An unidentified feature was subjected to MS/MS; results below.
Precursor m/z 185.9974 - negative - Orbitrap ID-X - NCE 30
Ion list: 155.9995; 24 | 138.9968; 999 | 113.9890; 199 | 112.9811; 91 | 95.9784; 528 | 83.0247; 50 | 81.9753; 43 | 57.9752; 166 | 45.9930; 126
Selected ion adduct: [M-H]-
What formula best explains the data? C5H5N3O3S
Which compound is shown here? Nithiamide
Molecular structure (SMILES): CC(=O)Nc1ncc([N+](=O)[O-])s1
